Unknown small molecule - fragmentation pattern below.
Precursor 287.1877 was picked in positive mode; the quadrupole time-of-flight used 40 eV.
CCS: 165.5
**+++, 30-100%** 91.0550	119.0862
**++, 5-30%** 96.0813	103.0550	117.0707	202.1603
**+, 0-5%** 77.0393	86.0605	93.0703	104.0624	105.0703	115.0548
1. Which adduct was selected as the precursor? [M+H]+
2. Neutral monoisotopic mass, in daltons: 286.1794
3. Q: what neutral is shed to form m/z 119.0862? C7H12N4O
4. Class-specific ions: 91.0550 = benzyl/tropylium, 77.0393 = phenyl
5. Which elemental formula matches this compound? C16H22N4O
6. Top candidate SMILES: Cc1ccc(CCN2CCC(O)(Cn3ccnn3)C2)cc1
